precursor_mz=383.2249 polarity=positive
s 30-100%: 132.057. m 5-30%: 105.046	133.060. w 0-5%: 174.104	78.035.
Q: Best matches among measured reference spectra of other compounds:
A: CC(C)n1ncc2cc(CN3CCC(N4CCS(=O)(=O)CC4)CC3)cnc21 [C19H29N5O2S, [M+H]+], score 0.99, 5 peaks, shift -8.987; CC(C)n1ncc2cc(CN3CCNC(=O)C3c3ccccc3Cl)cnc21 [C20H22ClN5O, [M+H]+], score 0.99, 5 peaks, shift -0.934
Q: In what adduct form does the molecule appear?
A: [M+H]+
Q: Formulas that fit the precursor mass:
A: C22H27FN4O (+1.9 ppm), C21H32ClFN2O (-2.9 ppm), C25H26N4 (+4.9 ppm), C17H33F2N2O3P (-5.4 ppm), C14H28F2N6O4 (+9.5 ppm); 50 CHNOPSFCl formulas within 10 ppm
Q: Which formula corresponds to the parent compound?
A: C22H27FN4O
Q: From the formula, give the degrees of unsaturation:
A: 11
Q: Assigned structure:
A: CC(C)n1ncc2cc(CN3CCC(OCc4ccc(F)cc4)CC3)cnc21
Q: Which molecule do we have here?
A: 4-[(4-fluorophenyl)methoxy]-1-{[1-(propan-2-yl)-1H-pyrazolo[3,4-b]pyridin-5-yl]methyl}piperidine
Q: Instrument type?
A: Bruker timsTOF Pro 2
Q: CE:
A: 60 eV
Q: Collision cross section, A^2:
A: 203.8
